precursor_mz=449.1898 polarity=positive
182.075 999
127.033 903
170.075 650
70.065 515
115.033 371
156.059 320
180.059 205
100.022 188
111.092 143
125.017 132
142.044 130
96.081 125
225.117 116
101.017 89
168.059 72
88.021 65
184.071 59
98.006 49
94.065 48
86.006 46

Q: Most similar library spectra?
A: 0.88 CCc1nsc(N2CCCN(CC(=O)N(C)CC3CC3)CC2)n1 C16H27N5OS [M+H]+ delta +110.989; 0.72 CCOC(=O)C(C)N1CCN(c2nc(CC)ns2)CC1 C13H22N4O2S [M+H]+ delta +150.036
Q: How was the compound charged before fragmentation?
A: [M+H]+
Q: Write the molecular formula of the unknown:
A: C21H29ClN6OS
Q: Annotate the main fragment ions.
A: 182.075 C8H12N3S+; 170.075 C7H12N3S+; 127.033 C5H7N2S+; 115.033 C4H7N2S+; 70.065 C4H8N+
Q: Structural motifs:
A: amide; tertiary amine; aniline nitrogen; benzene ring; piperazine; aryl chloride
Q: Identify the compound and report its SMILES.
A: CCc1nsc(N2CCCN(CC(=O)N3CCN(c4cccc(Cl)c4)CC3)CC2)n1
Q: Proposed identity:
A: 1-[4-(3-chlorophenyl)piperazin-1-yl]-2-[4-(3-ethyl-1,2,4-thiadiazol-5-yl)-1,4-diazepan-1-yl]ethan-1-one
Q: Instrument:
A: Bruker timsTOF Pro 2
Q: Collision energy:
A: 60 eV
Q: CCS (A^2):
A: 211.1
